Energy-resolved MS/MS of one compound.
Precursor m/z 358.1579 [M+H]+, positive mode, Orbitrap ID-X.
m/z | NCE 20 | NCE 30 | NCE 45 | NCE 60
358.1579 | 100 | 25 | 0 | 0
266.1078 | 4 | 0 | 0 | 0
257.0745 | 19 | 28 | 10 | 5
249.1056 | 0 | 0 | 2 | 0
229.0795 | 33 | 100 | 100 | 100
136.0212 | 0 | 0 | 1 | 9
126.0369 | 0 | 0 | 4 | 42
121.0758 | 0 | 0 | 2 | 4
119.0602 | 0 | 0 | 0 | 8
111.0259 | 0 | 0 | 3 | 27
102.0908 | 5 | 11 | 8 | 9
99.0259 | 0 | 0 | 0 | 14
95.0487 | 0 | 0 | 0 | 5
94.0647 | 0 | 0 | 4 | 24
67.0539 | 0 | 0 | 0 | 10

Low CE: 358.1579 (C19H24N3O2S+) most intense. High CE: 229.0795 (C13H13N2S+) most intense.
Proposed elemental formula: C19H23N3O2S. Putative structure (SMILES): CC1CN(C(=O)C2CCCc3sc(Nc4ccccc4)nc32)CCO1.
